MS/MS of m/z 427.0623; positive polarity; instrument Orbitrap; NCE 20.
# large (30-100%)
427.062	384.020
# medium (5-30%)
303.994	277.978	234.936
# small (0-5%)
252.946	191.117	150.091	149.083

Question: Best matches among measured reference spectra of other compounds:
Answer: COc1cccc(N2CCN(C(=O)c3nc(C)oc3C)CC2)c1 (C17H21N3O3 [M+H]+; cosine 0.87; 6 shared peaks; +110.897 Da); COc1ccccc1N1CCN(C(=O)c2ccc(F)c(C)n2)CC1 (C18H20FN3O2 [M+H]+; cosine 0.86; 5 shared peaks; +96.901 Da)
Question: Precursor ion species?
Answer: [M+H]+
Question: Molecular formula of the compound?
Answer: C16H19IN4O2
Question: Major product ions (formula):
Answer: 384.020 C14H15IN3O2+; 303.994 C9H11IN3O+; 277.978 C7H9IN3O+
Question: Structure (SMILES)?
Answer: COc1ccccc1N1CCN(C(=O)c2c(I)cnn2C)CC1
